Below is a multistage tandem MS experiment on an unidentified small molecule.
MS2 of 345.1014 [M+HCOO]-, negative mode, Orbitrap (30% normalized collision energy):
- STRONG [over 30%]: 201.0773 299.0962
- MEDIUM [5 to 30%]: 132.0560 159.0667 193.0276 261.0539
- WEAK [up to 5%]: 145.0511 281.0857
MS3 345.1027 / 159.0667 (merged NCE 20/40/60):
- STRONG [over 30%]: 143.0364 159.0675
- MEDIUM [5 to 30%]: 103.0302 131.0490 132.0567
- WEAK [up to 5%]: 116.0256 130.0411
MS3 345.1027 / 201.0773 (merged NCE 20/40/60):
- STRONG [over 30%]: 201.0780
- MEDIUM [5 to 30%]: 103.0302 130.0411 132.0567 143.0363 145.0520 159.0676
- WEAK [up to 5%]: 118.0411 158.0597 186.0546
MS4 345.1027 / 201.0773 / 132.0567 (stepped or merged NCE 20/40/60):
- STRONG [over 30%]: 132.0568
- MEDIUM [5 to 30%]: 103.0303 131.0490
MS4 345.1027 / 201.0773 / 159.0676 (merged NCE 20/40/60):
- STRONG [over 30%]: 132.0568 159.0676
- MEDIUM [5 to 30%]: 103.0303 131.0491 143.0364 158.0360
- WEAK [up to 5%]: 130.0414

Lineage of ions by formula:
C16H17N4O3S-, minus C8H10O3S gives C8H7N4-
C16H17N4O3S-, minus C6H8O2S gives C10H9N4O-, minus C3H3NO gives C7H6N3-
C16H17N4O3S-, minus C6H8O2S gives C10H9N4O-, minus C2H2O gives C8H7N4-
Determine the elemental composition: C15H16N4OS. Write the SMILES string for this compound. CC(O)(CNc1ncnc2cnccc12)Cc1ccsc1.
